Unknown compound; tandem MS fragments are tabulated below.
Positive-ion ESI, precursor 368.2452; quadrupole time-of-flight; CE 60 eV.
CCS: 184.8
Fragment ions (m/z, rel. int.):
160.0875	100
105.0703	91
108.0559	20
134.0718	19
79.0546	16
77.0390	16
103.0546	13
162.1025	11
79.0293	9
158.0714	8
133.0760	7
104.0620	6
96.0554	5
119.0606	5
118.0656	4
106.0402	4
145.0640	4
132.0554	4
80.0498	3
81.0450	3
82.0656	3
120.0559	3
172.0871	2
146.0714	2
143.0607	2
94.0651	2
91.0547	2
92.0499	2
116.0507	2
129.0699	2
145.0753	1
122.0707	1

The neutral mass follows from [M+H]+ as 368.2452 - 1.0073 = 367.2379 Da.
Q: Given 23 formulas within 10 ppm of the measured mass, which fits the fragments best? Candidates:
C18H30FN5O2 -1.2 ppm, 96%
C21H29N5O +1.9 ppm, 99%
C19H34N3O2P -2.6 ppm, 96%
Fragment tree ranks C21H29N5O first (+1.9 ppm, RDBE 10).
Product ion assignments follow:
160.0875 C9H10N3+, loss of C12H20N2O
134.0718 C7H8N3+, loss of C14H22N2O
108.0559 C5H6N3+, loss of C16H24N2O
105.0703 C8H9+, loss of C13H21N5O
79.0546 C6H7+, loss of C15H23N5O
Give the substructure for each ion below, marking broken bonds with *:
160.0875 *C1CCN(c2ncccn2)CC1
105.0703 *Cc1cccc(C*)c1
79.0546 *c1cccc(*)c1
Taken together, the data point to CCN(C)Cc1cccc(CNC(=O)C2CCN(c3ncccn3)CC2)c1 (C21H29N5O).
